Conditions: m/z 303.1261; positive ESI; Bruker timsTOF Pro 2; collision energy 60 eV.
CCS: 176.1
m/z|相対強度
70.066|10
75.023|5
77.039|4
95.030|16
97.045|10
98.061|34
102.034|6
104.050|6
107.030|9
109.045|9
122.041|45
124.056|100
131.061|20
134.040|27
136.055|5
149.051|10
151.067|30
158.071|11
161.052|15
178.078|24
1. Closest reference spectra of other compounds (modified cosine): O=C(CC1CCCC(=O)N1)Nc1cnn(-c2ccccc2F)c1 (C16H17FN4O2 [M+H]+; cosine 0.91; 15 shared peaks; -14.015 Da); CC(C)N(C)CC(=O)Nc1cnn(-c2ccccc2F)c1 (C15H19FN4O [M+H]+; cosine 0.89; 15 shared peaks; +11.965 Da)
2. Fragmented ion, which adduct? [M+H]+
3. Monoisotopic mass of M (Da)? 302.1179
4. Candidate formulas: C15H15FN4O2 (+3.0 ppm), C16H24Cl2O (-5.3 ppm), C8H12F2N10O (+8.1 ppm), C10H18N6O3S (+9.0 ppm); 43 CHNOPSFCl formulas within 10 ppm
5. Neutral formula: C15H15FN4O2
6. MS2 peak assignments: 178.078 C9H9FN3+, 98.061 C5H8NO+, 95.030 C6H4F+
7. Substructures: amide, lactam, benzene ring, pyrazole, aryl fluoride
8. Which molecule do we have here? N-[1-(2-fluorophenyl)-1H-pyrazol-4-yl]-1-methyl-5-oxopyrrolidine-3-carboxamide
9. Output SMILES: CN1CC(C(=O)Nc2cnn(-c3ccccc3F)c2)CC1=O
